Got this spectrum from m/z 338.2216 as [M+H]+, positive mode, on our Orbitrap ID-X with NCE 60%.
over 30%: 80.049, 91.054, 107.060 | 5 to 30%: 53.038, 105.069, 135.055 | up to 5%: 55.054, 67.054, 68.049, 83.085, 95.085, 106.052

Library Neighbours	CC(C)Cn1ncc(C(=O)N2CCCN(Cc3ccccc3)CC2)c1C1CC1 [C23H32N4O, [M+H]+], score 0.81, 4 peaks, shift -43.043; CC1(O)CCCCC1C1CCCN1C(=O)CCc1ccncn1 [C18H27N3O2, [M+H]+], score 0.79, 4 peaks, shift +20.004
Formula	C21H27N3O
Precursor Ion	C21H28N3O+
Smiles	O=C(NCC1(Cc2ccccc2)CCCCC1)C1CC1c1c[nH]cn1
